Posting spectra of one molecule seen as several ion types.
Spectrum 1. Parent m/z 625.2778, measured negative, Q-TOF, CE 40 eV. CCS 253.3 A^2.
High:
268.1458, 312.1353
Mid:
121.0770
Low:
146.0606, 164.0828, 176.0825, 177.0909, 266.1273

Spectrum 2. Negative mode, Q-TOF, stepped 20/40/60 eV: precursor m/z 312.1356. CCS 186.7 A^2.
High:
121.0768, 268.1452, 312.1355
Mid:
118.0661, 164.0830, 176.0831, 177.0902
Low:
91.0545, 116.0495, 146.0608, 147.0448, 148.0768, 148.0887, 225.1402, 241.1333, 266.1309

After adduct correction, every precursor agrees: 313.1425 from 625.2778 as [2M-H]-; 313.1429 from 312.1356 as [M-H]-.
Formula	C17H19N3O3
Fragments	from the [2M-H]- precursor, 312.1353 C17H18N3O3-; 268.1458 C16H18N3O-; 164.0828 C8H10N3O-; 121.0770 C7H9N2-
Smiles	C(C)c1nnc(C)cc1C(=O)NC(Cc1ccccc1)C(=O)O
